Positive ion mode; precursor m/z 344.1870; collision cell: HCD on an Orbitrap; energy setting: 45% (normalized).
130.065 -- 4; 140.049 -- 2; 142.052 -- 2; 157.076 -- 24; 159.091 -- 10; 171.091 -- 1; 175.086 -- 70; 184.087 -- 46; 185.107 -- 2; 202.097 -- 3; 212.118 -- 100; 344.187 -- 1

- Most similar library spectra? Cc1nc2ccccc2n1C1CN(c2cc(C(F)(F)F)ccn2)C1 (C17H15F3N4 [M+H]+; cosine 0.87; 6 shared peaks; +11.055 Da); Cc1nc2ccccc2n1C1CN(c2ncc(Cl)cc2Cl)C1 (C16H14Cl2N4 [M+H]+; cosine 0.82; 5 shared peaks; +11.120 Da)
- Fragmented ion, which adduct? [M+H]+
- Give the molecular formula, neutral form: C21H21N5
- Assigned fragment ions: 212.118 C13H14N3+; 184.087 C11H10N3+; 157.076 C10H9N2+
- What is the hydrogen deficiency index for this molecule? 14
- Elucidated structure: Cc1nc2ccccc2n1C1CN(c2nc3c(cc2C#N)CCCC3)C1
